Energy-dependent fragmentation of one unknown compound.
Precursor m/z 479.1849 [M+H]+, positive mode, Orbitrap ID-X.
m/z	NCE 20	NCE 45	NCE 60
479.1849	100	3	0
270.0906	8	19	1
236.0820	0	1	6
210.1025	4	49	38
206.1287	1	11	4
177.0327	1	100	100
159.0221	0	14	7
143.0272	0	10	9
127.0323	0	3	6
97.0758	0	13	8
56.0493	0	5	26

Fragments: 270.0906 C11H16N3O3S+, 210.1025 C13H12N3+, 159.0221 C5H7N2O2S+, 143.0272 C5H7N2OS+, 97.0758 C5H9N2+, 56.0493 C3H6N+
Formula: C24H26N6O3S
Smiles: CCn1cnc(S(=O)(=O)N2CCCC(C(=O)Nc3ccc(-c4nc5ccccc5[nH]4)cc3)C2)c1
Name: N-[4-(1H-1,3-BENZODIAZOL-2-YL)PHENYL]-1-[(1-ETHYL-1H-IMIDAZOL-4-YL)SULFONYL]PIPERIDINE-3-CARBOXAMIDE
